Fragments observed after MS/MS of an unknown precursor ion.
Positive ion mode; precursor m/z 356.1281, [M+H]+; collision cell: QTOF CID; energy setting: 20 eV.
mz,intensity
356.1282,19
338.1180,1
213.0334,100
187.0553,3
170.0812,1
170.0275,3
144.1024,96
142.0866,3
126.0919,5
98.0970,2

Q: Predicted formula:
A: C15H21N3O5S
Q: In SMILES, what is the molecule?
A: CC1CCN(C(=O)NCc2ncccc2S(C)(=O)=O)CC1C(=O)O
